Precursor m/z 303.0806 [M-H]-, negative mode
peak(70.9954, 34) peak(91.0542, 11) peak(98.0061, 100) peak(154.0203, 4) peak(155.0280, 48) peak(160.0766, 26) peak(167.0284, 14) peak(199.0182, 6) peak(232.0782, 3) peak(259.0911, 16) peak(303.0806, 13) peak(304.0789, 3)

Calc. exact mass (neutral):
304.0882
Elemental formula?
C15H16N2O3S
Functional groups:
carboxylic acid, amide, benzene ring, thiazole
Report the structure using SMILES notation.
Cc1ncsc1C(=O)N(CCc1ccccc1)CC(=O)O
MS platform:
Bruker timsTOF Pro 2
Which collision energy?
stepped 20/40/60 eV
CCS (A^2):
184.7
